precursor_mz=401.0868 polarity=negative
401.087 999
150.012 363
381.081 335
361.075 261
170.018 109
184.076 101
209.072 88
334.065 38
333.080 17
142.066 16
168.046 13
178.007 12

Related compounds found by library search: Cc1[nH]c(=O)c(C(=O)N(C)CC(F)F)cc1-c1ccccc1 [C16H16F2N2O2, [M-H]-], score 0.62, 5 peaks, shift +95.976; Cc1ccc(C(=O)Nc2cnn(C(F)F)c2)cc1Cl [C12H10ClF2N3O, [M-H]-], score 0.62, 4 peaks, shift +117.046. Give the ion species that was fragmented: [M-H]-. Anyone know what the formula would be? C21H17ClF2N2O2. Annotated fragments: 381.081 C21H15ClFN2O2-; 361.075 C21H14ClN2O2-; 209.072 C13H9N2O-; 184.076 C12H10NO-; 170.018 C8H6ClFN-; 150.012 C8H5ClN-. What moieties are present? amide; benzene ring; pyridine; aryl chloride. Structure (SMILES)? Cc1[nH]c(=O)c(C(=O)NCC(F)(F)c2ccc(Cl)cc2)cc1-c1ccccc1. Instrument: Bruker timsTOF Pro 2. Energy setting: 20/40/60 eV combined. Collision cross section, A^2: 192.7.
